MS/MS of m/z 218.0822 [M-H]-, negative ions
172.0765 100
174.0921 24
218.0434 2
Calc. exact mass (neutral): 219.0895. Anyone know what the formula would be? C12H13NO3. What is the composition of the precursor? C12H12NO3-. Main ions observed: 174.0921 C11H12NO-, 172.0765 C11H10NO-. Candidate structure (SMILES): CN1C(=O)CC(C)(C(=O)O)c2ccccc21. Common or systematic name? 1,4-dimethyl-2-oxo-1,2,3,4-tetrahydroquinoline-4-carboxylic acid. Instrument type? Orbitrap ID-X. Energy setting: 15% (normalized).
